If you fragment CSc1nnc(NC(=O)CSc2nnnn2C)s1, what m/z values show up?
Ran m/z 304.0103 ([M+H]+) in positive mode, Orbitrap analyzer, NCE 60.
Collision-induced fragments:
major, over 30%:
56.0128,74.0055,90.9666,147.9993
moderate, 5 to 30%:
43.0289,44.9791,55.0288,59.9899,87.0006,89.0163,101.0164,105.9774,118.9728,164.9605,173.9787,177.9558
